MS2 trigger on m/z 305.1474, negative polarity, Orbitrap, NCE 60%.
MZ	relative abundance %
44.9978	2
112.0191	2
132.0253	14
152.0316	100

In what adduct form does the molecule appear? [M-H]-
Formula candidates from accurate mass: C17H20F2N2O (+1.0 ppm), C19H24ClF (-1.2 ppm), C15H25F2O2P (-4.4 ppm), C14H27ClN2OS (+4.6 ppm), C16H25ClF2O (-5.0 ppm); 13 CHNOPSFCl formulas within 5 ppm
State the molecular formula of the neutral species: C17H20F2N2O
Can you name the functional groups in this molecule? amide; benzene ring; indole; aryl fluoride
Structure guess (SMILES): c12cc(F)cc(F)c1cc(C(=O)NC1CCC(C)(C)CC1)[nH]2
